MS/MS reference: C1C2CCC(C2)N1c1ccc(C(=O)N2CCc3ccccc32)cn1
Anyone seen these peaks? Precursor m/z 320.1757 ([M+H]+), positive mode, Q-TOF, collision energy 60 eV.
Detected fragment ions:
{"mz_values": [77.0389, 78.0342, 79.0546, 81.0703, 93.0454, 106.0295, 106.0535, 121.0405, 123.0561, 128.0504, 135.0564, 223.0869],
 "intensity_values": [35, 52, 86, 59, 24, 42, 54, 100, 40, 22, 69, 23]}
